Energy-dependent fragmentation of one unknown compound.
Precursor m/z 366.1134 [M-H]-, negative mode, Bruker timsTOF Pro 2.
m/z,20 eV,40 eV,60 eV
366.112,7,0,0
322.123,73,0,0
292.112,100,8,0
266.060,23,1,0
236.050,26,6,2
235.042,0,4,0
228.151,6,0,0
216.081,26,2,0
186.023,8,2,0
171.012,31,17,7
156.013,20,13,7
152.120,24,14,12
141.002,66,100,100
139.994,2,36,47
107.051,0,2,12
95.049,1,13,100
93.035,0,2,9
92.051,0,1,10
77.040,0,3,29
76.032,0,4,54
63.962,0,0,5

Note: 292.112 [C14H18N3O2S-] is the top peak at low CE, replaced by 141.002 [C6H5O2S-] once the energy is high.
FRAGMENTS	322.123 C15H20N3O3S-; 292.112 C14H18N3O2S-; 266.060 C11H12N3O3S-; 236.050 C10H10N3O2S-; 216.081 C8H14N3O2S-; 171.012 C7H7O3S-; 156.013 C6H6NO2S-; 152.120 C8H14N3-
FORMULA	C16H21N3O5S
SMILES	CCC(C)n1nc(NS(=O)(=O)c2ccc(OC)c(C(=O)O)c2)cc1C
